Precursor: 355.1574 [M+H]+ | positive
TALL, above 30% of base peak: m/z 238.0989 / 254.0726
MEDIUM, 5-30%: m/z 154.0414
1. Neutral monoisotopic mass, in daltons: 354.1499
2. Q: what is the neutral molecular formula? C21H23ClN2O
3. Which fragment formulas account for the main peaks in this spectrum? 254.0726 C16H13ClN+; 238.0989 C13H17ClNO+; 154.0414 C8H9ClN+
4. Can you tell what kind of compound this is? Organoheterocyclic compounds > Indoles and derivatives > Indoles
5. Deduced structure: CC(C)CC(=O)NCC(c1ccccc1Cl)c1c[nH]c2ccccc12
6. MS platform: Orbitrap ID-X
7. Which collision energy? NCE 15%
